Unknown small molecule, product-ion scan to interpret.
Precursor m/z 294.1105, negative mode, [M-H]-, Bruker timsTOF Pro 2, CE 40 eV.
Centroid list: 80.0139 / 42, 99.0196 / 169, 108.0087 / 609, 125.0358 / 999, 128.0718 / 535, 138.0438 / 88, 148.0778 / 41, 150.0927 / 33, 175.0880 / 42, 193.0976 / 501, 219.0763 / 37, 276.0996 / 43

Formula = C13H17N3O5
Smiles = Cn1c(=O)ccn(CC(=O)N2CCCCC2C(=O)O)c1=O
Name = 1-[2-(3-methyl-2,4-dioxo-1,2,3,4-tetrahydropyrimidin-1-yl)acetyl]piperidine-2-carboxylic acid
